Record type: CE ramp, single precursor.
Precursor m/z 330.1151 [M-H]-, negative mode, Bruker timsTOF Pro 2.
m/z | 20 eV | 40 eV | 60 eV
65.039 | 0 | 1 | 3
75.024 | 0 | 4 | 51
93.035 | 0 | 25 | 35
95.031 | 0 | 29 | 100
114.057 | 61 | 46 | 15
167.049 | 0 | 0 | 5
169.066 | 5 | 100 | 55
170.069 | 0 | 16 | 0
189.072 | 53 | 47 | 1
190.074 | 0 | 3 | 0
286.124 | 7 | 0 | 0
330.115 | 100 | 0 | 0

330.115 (C18H17FNO4-) dominates at low energy and 95.031 (C6H4F-) at high energy.
Q: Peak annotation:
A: 189.072 C12H10FO-; 169.066 C12H9O-; 114.057 C5H8NO2-; 95.031 C6H4F-; 75.024 C6H3-
Q: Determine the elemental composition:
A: C18H18FNO4
Q: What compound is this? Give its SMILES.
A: O=C(O)C1CCN(C(=O)CCc2ccc(-c3ccccc3F)o2)C1
